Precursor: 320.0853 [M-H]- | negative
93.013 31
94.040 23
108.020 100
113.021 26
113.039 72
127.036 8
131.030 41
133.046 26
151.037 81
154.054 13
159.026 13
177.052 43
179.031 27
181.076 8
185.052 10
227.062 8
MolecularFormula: C15H13F2N3O3
Precursor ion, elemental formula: C15H12F2N3O3-
Which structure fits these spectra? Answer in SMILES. O=C(O)Cn1cc(NC(=O)C2CC2c2ccc(F)c(F)c2)cn1
MS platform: Bruker timsTOF Pro 2
Collision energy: 60 eV
CCS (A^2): 180.3
